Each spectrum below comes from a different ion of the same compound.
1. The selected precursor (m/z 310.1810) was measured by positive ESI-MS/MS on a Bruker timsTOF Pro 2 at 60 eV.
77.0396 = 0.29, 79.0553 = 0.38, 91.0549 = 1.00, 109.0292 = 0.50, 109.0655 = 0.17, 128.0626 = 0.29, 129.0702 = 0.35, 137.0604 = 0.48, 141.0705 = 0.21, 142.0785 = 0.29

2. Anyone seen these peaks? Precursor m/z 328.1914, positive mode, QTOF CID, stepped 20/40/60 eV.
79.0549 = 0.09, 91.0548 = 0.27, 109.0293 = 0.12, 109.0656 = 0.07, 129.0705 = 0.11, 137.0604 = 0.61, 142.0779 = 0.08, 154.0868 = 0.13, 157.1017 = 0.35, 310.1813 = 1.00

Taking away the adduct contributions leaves 327.1843 from 310.1810 as [M+H-H2O]+; 327.1841 from 328.1914 as [M+H]+.
{"formula": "C20H25NO3", "fragments": "from the [M+H]+ precursor, 310.1813 C20H24NO2+, 157.1017 C12H13+, 154.0868 C8H12NO2+, 137.0604 C8H9O2+, 91.0548 C7H7+", "smiles": "CC(C)c1ccoc1C(=O)NCC1(O)C2C3CC4C5C3CC2C5C41"}
